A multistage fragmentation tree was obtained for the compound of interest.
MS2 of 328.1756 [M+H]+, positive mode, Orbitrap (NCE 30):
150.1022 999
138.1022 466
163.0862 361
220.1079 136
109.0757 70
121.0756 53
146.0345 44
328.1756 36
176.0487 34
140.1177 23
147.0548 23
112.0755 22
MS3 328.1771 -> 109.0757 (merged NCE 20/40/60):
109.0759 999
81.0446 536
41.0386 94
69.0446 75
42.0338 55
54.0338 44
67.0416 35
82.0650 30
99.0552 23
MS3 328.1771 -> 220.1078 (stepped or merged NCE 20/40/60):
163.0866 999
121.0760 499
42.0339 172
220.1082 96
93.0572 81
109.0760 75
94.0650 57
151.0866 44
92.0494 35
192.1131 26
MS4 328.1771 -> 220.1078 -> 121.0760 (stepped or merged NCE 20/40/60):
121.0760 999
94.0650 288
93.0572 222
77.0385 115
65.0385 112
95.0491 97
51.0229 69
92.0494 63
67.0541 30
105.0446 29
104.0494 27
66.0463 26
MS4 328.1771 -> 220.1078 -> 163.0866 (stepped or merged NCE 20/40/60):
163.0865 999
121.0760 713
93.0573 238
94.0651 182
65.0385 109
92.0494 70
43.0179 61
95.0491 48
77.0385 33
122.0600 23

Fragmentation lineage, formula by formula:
C17H22N5O2+ -(C11H13N3O2)-> C6H9N2+
C17H22N5O2+ -(C6H8N2)-> C11H14N3O2+ -(C4H5NO2)-> C7H9N2+
C17H22N5O2+ -(C6H8N2)-> C11H14N3O2+ -(C2H3NO)-> C9H11N2O+
Formula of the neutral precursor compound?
C17H21N5O2
Please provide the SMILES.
CC(=O)Nc1cccc(NC(=O)CN2Cc3cn[nH]c3C(C)C2)c1
